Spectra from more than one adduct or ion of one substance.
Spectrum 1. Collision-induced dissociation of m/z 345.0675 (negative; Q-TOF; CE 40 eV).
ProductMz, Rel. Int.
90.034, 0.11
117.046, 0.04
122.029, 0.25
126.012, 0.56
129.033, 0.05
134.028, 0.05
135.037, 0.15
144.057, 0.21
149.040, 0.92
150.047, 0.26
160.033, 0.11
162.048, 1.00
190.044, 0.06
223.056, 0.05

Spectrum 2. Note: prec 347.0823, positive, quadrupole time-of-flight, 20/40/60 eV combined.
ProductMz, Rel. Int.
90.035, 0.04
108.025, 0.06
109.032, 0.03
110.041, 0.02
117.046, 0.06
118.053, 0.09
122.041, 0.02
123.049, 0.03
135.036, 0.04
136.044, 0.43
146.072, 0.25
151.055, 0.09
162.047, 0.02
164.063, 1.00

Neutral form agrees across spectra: 346.0748 from 345.0675 as [M-H]-; 346.0750 from 347.0823 as [M+H]+.
Give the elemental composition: C15H12ClFN6O
Write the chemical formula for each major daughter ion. from the [M+H]+ precursor, 136.044 C7H5FN2+; 135.036 C7H4FN2+; 123.049 C7H6FN+; 109.032 C6H4FN+; 108.025 C6H3FN+
2D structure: O=C(CNc1cc(-n2cnnn2)ccc1F)Nc1ccccc1Cl
Putative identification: N-(2-chlorophenyl)-2-{[2-fluoro-5-(1H-1,2,3,4-tetrazol-1-yl)phenyl]amino}acetamide
